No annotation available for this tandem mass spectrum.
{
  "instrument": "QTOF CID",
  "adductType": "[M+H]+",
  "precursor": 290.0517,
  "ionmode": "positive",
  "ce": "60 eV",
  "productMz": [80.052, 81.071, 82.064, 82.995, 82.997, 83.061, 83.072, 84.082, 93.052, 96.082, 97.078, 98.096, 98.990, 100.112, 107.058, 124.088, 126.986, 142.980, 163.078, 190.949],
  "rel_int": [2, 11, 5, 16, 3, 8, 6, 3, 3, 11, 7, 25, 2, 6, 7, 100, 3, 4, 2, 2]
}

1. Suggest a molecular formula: C11H15NO4S2
2. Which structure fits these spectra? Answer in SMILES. CC1(C)CCN(S(=O)(=O)c2csc(C(=O)O)c2)C1
